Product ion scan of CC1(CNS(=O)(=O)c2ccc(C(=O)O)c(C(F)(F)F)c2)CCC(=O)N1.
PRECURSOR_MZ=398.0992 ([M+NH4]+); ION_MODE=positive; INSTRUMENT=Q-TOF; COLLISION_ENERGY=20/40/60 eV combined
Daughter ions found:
98.0605 / 0.079 = C5H8NO+, 112.0755 / 0.051 = C6H10NO+, 150.0104 / 0.065, 188.0320 / 0.146, 189.0160 / 0.093 = C8H4F3O2+, 199.0344 / 0.030, 206.0600 / 0.056, 236.9856 / 0.059, 299.1009 / 0.290, 321.0544 / 0.068 = C14H13N2O5S+, 323.0518 / 0.295, 323.0860 / 0.032, 341.0596 / 0.074 = C14H14FN2O5S+, 363.0622 / 0.799 = C14H14F3N2O4S+, 381.0719 / 1.000 = C14H16F3N2O5S+
CCS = 183.9
